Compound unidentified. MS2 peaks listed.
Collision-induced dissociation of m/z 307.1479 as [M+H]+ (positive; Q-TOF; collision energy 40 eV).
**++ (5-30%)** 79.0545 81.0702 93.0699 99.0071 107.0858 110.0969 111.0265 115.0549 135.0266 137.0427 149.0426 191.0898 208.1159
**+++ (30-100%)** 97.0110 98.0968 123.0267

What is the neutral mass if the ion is [M+H]+? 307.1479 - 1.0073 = 306.1406 Da.
Tolerance 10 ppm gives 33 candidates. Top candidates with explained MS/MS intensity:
C16H22N2O2S +1.4 ppm, 99%
C13H23FN2O3S -2.3 ppm, 78%
C9H19FN8OS +6.4 ppm, 96%
C14H21F3N2S +9.4 ppm, 96%
Scoring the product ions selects C16H22N2O2S (mass error +1.4 ppm, RDBE 7).
Product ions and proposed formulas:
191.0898 C12H15S+, loss of C4H8N2O2
149.0426 C9H9S+, loss of C7H14N2O2
123.0267 C7H7S+, loss of C9H16N2O2
111.0265 C6H7S+, loss of C10H16N2O2
110.0969 C7H12N+, loss of C9H11NO2S
98.0968 C6H12N+, loss of C10H11NO2S
79.0545 C6H7+, loss of C10H16N2O2S
Parts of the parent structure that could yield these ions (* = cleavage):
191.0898 *CCCCCC(*)C=Cc1cccs1
149.0426 *CCC(*)C=Cc1cccs1
123.0267 *C(*)C=Cc1cccs1
111.0265 *C=Cc1cccs1
Identity: N-(2-oxo-2-{2-[2-(thiophen-2-yl)ethenyl]azepan-1-yl}ethyl)acetamide, C16H22N2O2S, structure CC(=O)NCC(=O)N1CCCCCC1C=Cc1cccs1.
